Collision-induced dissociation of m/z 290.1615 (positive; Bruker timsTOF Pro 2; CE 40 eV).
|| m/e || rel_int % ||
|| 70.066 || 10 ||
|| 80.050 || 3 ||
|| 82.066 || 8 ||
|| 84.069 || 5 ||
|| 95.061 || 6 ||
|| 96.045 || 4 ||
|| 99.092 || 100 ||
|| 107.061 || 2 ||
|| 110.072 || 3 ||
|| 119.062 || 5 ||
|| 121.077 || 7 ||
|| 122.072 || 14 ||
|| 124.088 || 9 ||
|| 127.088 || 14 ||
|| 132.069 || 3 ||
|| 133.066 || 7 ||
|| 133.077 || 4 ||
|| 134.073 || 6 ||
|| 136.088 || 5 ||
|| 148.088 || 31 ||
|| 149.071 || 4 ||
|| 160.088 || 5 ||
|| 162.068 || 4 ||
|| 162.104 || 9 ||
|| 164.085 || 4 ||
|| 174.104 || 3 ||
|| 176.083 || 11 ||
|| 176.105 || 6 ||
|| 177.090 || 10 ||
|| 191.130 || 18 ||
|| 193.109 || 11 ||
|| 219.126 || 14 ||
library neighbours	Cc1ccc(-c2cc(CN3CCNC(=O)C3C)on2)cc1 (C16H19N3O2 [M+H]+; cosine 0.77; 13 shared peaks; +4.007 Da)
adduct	[M+H]+
formula	C14H19N5O2
groups	lactam, tertiary amine, piperazine, pyrazole
smiles	c1(-c2cnn(C)c2C)cc(CN2CCNC(=O)C2C)on1
name	4-{[3-(1,5-dimethyl-1H-pyrazol-4-yl)-1,2-oxazol-5-yl]methyl}-3-methylpiperazin-2-one
